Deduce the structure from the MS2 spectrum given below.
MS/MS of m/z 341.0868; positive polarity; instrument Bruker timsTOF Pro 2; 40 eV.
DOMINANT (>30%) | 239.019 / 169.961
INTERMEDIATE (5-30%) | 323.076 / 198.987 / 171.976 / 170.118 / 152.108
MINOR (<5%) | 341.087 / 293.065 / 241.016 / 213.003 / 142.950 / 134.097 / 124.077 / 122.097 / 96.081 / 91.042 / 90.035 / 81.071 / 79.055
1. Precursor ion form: [M+H]+
2. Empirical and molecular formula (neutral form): C15H21BrN2O2
3. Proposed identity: 3-{1-[(5-bromopyridin-3-yl)methyl]pyrrolidin-2-yl}oxan-4-ol
4. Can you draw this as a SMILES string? OC1CCOCC1C1CCCN1Cc1cncc(Br)c1
